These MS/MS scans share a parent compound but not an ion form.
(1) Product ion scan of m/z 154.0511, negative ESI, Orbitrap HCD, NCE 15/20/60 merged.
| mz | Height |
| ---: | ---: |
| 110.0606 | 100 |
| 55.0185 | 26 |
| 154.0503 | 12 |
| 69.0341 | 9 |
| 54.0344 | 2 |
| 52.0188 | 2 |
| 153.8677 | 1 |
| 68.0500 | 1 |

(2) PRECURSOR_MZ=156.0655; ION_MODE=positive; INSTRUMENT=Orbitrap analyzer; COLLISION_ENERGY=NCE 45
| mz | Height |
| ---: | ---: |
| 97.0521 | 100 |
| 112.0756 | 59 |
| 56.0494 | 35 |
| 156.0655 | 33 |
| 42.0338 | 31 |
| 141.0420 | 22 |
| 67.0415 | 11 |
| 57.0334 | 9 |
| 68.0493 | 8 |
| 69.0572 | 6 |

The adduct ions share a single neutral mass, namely 155.0584 from 154.0511 as [M-H]-; 155.0582 from 156.0655 as [M+H]+.
Molecular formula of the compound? C7H9NO3
What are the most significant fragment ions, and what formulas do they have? from the [M-H]- precursor, 110.0606 C6H8NO-
Connectivity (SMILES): OC(=O)c1oc(CC)nc1C
